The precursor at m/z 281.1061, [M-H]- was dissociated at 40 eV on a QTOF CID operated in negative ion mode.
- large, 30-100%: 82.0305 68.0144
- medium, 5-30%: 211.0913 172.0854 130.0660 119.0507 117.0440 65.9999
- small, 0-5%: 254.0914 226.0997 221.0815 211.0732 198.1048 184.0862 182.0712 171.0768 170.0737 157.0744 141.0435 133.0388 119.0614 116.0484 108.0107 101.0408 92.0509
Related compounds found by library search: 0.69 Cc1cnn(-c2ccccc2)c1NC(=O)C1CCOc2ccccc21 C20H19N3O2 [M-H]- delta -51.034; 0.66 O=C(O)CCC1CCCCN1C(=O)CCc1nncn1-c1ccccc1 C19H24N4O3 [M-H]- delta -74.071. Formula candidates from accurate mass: C12H15FN4O3 (+2.0 ppm), C9H20Cl2N6 (+2.6 ppm), C15H14N4O2 (+6.0 ppm), C11H19FO7 (+6.7 ppm), C12H18ClF3N2 (+8.2 ppm); 26 CHNOPSFCl formulas within 10 ppm. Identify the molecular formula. C15H14N4O2. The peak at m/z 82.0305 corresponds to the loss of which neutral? C11H9N3O. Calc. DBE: 11. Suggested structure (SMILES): Cc1cnn(-c2ccccc2)c1NC(=O)Cc1ccon1. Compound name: N-(4-methyl-1-phenyl-1H-pyrazol-5-yl)-2-(1,2-oxazol-3-yl)acetamide.
